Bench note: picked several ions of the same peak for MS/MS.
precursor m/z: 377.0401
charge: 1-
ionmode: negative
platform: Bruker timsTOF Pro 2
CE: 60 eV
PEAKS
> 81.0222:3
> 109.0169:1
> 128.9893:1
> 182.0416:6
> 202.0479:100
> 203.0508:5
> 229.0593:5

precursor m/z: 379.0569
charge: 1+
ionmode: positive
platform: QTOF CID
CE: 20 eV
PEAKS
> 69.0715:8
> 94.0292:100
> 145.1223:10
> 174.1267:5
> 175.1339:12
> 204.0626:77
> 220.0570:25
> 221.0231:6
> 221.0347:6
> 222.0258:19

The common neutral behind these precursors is 378.0474 from 377.0401 as [M-H]-, 378.0496 from 379.0569 as [M+H]+.
1. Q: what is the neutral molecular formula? C17H12F2N2O4S
2. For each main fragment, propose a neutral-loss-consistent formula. from the [M+H]+ precursor, 222.0258 C10H7FN2OS+; 204.0626 C12H8F2N+; 94.0292 C5H4NO+
3. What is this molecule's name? 4-({4',5-difluoro-[1,1'-biphenyl]-2-yl}sulfamoyl)-1H-pyrrole-2-carboxylic acid
4. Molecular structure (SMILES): O=C(O)c1cc(S(=O)(=O)Nc2ccc(F)cc2-c2ccc(F)cc2)c[nH]1
